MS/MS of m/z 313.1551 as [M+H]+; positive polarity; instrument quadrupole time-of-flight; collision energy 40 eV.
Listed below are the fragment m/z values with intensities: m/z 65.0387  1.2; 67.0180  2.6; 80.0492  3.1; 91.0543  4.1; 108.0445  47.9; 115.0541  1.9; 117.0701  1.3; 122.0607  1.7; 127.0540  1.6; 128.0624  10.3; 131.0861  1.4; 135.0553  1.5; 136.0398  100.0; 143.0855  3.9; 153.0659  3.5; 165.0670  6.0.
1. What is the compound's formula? C18H20N2O3
2. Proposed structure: c1(C)cc(C(=O)NCC2CCOC2c2ccccc2)cc(O)n1
3. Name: 2-hydroxy-6-methyl-N-{[(2R,3S)-2-phenyloxolan-3-yl]methyl}pyridine-4-carboxamide
